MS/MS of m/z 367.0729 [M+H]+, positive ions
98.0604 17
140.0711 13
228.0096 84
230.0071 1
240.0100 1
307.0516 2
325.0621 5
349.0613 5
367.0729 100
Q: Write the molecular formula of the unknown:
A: C16H16Cl2N4O2
Q: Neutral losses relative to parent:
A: H2O (water) to 349.0613; C2H2O (ketene) to 325.0621
Q: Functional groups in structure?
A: amide, benzene ring, pyrrolidine, pyrazole, aryl chloride
Q: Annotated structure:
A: CC(=O)N1CCC(C(=O)Nc2cc(-c3cc(Cl)cc(Cl)c3)[nH]n2)C1
Q: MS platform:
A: Bruker timsTOF Pro 2
Q: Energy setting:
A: 20 eV
Q: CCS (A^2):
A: 189.1
